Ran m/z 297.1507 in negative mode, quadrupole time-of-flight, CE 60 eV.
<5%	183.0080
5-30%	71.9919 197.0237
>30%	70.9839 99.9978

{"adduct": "[M-H]-", "candidate_formulas": "C12H22N6OS (+1.3 ppm), C11H27ClN4OS (-4.8 ppm), C14H28F2S2 (-7.0 ppm), C14H22F4O2 (+8.0 ppm); 25 CHNOPSFCl formulas within 10 ppm", "formula": "C12H22N6OS", "fragments": "99.9978 C2H2N3S-", "smiles": "C(CN1CCN(C)C(C)(C)C1)NC(=O)Nc1cnns1"}
